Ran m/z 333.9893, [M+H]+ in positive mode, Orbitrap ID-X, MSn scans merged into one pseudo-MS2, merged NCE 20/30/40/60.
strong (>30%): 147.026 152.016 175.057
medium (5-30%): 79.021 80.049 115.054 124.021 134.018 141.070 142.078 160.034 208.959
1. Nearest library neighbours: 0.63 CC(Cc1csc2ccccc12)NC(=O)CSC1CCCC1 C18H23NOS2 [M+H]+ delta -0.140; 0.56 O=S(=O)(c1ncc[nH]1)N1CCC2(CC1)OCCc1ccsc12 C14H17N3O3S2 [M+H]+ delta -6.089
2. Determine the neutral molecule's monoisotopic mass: 332.9823
3. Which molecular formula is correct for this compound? C15H12BrNOS
4. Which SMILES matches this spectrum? O=C1CC(c2ccccc2Br)Sc2ccccc2N1
